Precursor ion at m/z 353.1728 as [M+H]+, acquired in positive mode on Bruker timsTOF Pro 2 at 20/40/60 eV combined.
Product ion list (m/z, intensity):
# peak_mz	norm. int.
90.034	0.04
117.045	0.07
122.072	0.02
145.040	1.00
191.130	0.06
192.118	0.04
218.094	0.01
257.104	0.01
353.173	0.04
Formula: C18H20N6O2
Smiles: CCn1nccc1C1NC(=O)CCC1NC(=O)c1cnn2ccccc12
Name: N-[2-(1-ethyl-1H-pyrazol-5-yl)-6-oxopiperidin-3-yl]pyrazolo[1,5-a]pyridine-3-carboxamide
